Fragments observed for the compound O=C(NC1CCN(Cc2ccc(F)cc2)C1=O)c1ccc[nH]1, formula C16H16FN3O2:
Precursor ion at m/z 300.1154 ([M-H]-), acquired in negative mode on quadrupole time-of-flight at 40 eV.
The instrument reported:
strong (>30%): 109.042
medium (5-30%): 152.051 135.059 95.030 91.031 66.036
weak (<5%): 207.095 135.055
Ion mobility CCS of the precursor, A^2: 172.8
